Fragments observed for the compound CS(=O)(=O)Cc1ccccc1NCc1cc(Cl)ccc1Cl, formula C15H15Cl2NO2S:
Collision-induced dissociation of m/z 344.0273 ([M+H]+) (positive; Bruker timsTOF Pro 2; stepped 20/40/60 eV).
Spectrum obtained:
344.0276 2 C15H16Cl2NO2S+
264.0355 100 C14H12Cl2N+
228.0584 15 C14H11ClN+
214.0424 2 C13H9ClN+
194.0962 3 C14H12N+
193.0893 5 C14H11N+
158.9769 27 C7H5Cl2+
122.9999 2 C7H4Cl+
118.0656 8 C8H8N+
106.0656 6 C7H8N+
91.0548 7 C7H7+
